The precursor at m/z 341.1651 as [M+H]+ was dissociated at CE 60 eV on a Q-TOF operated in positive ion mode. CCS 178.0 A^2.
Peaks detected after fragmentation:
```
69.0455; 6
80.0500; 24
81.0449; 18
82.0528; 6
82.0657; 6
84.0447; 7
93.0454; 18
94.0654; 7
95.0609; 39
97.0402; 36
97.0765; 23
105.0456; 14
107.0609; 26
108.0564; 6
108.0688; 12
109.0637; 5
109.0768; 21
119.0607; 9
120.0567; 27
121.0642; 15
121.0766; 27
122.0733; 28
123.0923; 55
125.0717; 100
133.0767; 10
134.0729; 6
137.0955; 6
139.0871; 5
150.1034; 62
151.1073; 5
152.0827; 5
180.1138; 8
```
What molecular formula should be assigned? C15H24N4O3S
2D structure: CCn1cc(C2CN(S(=O)(=O)CCC(C)(C)C#N)CCO2)cn1
Compound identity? 4-{[2-(1-ethyl-1H-pyrazol-4-yl)morpholin-4-yl]sulfonyl}-2,2-dimethylbutanenitrile
